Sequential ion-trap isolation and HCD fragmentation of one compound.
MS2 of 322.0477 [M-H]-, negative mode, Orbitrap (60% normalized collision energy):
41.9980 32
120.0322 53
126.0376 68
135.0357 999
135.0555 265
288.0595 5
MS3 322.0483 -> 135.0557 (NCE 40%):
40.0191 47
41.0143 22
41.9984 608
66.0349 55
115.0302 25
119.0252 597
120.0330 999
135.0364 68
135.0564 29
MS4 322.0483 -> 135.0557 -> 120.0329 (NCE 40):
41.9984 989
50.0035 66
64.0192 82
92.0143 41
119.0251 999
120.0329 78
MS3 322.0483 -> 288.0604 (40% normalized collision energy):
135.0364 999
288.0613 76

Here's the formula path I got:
C14H13FN3OS2- -(H2S)-> C14H11FN3OS-
Question: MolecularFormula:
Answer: C14H14FN3OS2
Question: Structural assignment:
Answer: Cc1sc(NC(=S)Nc2ccc(F)cc2)c(C(N)=O)c1C
